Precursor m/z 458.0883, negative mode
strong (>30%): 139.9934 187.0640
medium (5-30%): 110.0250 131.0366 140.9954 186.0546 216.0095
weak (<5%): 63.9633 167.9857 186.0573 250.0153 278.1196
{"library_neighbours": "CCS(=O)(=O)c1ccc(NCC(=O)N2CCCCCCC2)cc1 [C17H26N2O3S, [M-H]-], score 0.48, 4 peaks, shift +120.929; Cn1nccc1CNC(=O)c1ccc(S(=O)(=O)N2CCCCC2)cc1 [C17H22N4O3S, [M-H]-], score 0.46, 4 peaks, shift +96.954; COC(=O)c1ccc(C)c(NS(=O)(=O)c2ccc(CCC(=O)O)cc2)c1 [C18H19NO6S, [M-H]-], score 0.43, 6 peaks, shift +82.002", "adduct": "[M+HCOO]-", "candidate_formulas": "C15H17FN5O6P (+0.1 ppm), C17H15N7O4S (-1.3 ppm), C19H18F3NO4S (-1.9 ppm), C15H21ClFNO9 (+2.9 ppm), C16H17ClF5N3O2 (-6.9 ppm); 218 CHNOPSFCl formulas within 10 ppm", "formula": "C19H18F3NO4S", "smiles": "O=C(c1cccc(S(=O)(=O)Cc2ccccc2)c1)N1CCC(O)(C(F)(F)F)C1", "instrument": "Bruker timsTOF Pro 2", "collision_energy": "60 eV", "ccs": "190.9"}
